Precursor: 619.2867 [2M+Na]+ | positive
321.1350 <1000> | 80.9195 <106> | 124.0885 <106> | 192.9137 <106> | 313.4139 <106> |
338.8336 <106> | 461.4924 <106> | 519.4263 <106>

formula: C15H20F2N2O2
instrument: Bruker timsTOF Pro 2
collision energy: 40 eV
ccs: 231.2
